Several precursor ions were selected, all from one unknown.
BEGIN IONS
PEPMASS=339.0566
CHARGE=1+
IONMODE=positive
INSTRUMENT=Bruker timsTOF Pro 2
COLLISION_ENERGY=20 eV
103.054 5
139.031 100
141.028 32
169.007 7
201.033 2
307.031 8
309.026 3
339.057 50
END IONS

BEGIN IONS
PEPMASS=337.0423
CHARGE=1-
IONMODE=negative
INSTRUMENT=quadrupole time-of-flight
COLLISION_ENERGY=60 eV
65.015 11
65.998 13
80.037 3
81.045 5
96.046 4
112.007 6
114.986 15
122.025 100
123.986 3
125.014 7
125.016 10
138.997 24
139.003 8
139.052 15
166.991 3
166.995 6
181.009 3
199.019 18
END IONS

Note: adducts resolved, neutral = 338.0493 from 339.0566 as [M+H]+; 338.0496 from 337.0423 as [M-H]-.
{"formula": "C15H15ClN2O3S", "fragments": "from the [M-H]- precursor, 139.052 C6H7N2O2-, 138.997 C5H3N2OS-, 125.016 C7H6Cl-, 122.025 C6H4NO2-, 81.045 C4H5N2-", "smiles": "COC(=O)c1c(SCCc2ccccc2Cl)nc(=O)[nH]c1C"}
